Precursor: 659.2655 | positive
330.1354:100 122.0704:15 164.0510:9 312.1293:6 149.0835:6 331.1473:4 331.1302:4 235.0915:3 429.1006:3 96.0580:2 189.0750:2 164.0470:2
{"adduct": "[2M+H]+", "formula": "C16H16FN5O2", "smiles": "O=C1CC(C(=O)NCCNc2ncccn2)c2ccc(F)cc2N1", "instrument": "Bruker timsTOF Pro 2", "collision_energy": "20/40/60 eV combined"}
